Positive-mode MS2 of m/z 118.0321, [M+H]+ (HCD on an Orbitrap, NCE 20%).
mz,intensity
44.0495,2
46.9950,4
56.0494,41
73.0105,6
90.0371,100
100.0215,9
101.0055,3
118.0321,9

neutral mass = 117.0248
candidate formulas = C4H7NOS (-0.1 ppm)
formula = C4H7NOS
fragments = 101.0055 C4H5OS+; 100.0215 C4H6NS+; 90.0371 C3H8NS+; 73.0105 C3H5S+; 56.0494 C3H6N+; 46.9950 CH3S+
groups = primary amine; thioether
smiles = NC1CCSC1=O
name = Homocysteine thiolactone
main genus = Homo
